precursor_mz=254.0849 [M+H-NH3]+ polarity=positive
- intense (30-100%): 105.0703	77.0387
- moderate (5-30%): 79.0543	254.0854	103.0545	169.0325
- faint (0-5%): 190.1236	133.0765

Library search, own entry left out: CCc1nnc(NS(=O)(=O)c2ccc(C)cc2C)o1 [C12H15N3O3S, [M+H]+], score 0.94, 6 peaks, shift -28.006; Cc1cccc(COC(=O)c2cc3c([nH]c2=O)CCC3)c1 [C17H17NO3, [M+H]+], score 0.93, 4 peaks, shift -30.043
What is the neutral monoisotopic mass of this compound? 270.1038
Which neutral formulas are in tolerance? C12H18N2O3S (+1.3 ppm), C13H11FN6 (+4.6 ppm), C10H23O4PS (-4.8 ppm), C12H21ClF2S (+7.8 ppm); 28 CHNOPSFCl formulas within 10 ppm
Identify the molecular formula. C12H18N2O3S
Signature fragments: 77.0387 = phenyl
Anyone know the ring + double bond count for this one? 5
Which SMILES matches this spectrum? Cc1ccc(C)c(S(=O)(=O)NCCCC(N)=O)c1
Instrument: Bruker timsTOF Pro 2
CE: 20/40/60 eV combined
Collision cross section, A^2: 148.7
